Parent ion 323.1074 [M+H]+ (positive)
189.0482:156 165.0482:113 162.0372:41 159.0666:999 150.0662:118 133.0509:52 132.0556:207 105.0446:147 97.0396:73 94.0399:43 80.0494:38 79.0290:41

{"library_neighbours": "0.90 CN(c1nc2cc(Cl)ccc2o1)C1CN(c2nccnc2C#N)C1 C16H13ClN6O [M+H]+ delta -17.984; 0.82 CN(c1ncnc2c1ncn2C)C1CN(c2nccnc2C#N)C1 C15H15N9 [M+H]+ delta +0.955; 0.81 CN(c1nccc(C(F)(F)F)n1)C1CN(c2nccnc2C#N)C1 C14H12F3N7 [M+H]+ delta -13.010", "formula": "C16H14N6S", "groups": "nitrile, benzene ring, thiazole", "smiles": "c1(N(C)C2CN(c3nccnc3C#N)C2)nc2ccccc2s1", "instrument": "Orbitrap ID-X", "collision_energy": "NCE 60%"}
